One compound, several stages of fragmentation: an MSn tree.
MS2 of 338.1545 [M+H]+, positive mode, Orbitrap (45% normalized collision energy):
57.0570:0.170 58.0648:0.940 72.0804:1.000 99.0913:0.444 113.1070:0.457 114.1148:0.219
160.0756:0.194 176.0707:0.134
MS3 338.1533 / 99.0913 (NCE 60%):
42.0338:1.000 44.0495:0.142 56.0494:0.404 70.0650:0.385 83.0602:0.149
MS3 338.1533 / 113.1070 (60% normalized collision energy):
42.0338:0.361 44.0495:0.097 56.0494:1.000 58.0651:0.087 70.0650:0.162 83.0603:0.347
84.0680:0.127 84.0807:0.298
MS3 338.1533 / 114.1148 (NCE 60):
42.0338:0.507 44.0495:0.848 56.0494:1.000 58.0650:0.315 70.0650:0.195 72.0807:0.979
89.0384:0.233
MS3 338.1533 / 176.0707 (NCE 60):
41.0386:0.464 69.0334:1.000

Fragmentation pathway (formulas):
C16H24N3O3S+, minus C11H13NO3S gives C5H11N2+
C16H24N3O3S+, minus C10H11NO3S gives C6H13N2+
C16H24N3O3S+, minus C10H10NO3S gives C6H14N2+
- Composition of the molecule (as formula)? C16H23N3O3S
- Report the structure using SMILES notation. CCN1CCN(S(=O)(=O)c2ccc(N3CCCC3=O)cc2)CC1
- Give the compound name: 1-{4-[(4-ethyl-1-piperazinyl)sulfonyl]phenyl}-2-pyrrolidinone
